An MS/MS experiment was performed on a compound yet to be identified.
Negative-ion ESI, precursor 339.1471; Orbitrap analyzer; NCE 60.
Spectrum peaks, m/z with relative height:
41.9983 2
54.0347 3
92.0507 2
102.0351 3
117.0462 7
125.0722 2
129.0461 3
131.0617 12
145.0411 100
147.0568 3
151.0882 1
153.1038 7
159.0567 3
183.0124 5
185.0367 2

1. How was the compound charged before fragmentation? [M-H]-
2. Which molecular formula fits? C18H20N4O3
3. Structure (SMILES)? N(C(=O)C1CCCN1C(=O)Cn1c(=O)cnc2ccccc21)C1CC1
